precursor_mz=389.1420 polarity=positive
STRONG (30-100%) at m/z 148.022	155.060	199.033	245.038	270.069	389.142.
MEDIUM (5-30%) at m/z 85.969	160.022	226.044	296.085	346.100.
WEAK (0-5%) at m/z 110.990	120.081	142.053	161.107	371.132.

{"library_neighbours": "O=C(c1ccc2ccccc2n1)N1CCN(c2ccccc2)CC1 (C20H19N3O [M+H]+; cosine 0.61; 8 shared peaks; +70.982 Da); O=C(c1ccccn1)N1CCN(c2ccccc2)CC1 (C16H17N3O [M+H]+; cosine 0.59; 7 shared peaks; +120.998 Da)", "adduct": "[M+H]+", "candidate_formulas": "C18H25FO6S (-2.2 ppm), C22H20N4OS (-2.7 ppm), C12H25ClN4O8 (-3.5 ppm); 62 CHNOPSFCl formulas within 5 ppm", "formula": "C22H20N4OS", "smiles": "O=C(c1csc(-c2cc3ccccc3[nH]2)n1)N1CCN(c2ccccc2)CC1", "instrument": "Orbitrap ID-X", "collision_energy": "merged NCE 20/30/60"}
